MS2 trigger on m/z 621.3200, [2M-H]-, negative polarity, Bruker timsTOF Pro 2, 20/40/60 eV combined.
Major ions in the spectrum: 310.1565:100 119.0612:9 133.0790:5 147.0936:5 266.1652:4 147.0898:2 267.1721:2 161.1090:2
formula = C18H21N3O2
fragments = 310.1565 C18H20N3O2-, 266.1652 C17H20N3-, 147.0936 C9H11N2-, 133.0790 C8H9N2-, 119.0612 C7H7N2-
rdbe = 10
smiles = CC1CN(Cc2ncccc2C(=O)O)CCN1c1ccccc1
